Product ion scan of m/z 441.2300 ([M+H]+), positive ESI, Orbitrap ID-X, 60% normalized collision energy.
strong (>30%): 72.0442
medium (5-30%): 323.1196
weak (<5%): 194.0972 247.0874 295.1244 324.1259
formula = C27H28N4O2
smiles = CN(C)Cc1cccc(N=C(c2ccccc2)c2c(O)[nH]c3cc(C(=O)N(C)C)ccc23)c1
